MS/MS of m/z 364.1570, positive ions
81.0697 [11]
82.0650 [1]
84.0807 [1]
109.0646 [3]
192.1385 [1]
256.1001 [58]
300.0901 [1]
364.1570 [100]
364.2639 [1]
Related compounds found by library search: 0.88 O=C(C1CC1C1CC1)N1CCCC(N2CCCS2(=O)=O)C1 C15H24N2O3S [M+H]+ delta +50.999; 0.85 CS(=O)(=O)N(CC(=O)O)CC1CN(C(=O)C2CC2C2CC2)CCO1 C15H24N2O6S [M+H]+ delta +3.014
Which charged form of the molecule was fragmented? [M+H]+
Formulas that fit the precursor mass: C9H23F2N7O4S (-0.8 ppm), C17H27F2NOS2 (-1.3 ppm), C19H25NO4S (-1.9 ppm), C11H24ClF2N5O4 (+3.4 ppm); 36 CHNOPSFCl formulas within 5 ppm
What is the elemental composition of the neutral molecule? C19H25NO4S
Functional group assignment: amide, sulfone, methoxy, benzene ring, piperidine
What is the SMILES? COc1ccc(S(=O)(=O)C2CCN(C(=O)C3CC=CCC3)CC2)cc1
Instrument: Orbitrap ID-X
Which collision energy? NCE 20
